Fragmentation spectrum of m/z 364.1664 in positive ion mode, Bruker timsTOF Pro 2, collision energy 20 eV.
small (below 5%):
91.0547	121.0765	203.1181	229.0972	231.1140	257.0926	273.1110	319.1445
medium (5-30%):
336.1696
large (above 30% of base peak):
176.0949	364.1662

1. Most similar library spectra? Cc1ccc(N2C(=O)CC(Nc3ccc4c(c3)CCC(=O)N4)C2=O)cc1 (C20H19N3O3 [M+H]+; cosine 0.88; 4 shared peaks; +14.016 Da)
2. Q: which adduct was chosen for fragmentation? [M+H]+
3. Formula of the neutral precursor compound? C21H21N3O3
4. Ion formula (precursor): C21H22N3O3+
5. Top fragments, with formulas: 336.1696 C20H22N3O2+; 203.1181 C12H15N2O+; 176.0949 C10H12N2O+
6. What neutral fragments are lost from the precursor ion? CO (carbon monoxide) to 336.1696
7. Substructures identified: lactam, imide, aniline nitrogen, benzene ring
8. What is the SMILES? O=C1CC(Nc2ccc(N3CCCC3=O)cc2)C(=O)N1Cc1ccccc1
